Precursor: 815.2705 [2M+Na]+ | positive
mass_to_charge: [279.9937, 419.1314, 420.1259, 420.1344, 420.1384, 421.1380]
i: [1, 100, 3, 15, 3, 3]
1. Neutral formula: C18H19F3N4O3
2. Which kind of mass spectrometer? Bruker timsTOF Pro 2
3. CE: 40 eV
4. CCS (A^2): 265.7
